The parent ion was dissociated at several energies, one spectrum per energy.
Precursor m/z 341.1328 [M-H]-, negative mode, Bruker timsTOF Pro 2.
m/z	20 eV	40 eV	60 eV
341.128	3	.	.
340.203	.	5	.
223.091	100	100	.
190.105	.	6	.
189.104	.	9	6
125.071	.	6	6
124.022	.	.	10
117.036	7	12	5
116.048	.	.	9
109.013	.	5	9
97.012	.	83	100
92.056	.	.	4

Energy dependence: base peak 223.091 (C11H15N2OS-) at low CE -> 97.012 (C5H5S-) at high CE.
Top-ranked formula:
C19H22N2O2S
Propose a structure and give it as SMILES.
Cc1ccc(CNC(=O)C2CCCN2C(=O)Cc2ccccc2)s1
Any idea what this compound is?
N-[(5-methylthiophen-2-yl)methyl]-1-(2-phenylacetyl)pyrrolidine-2-carboxamide
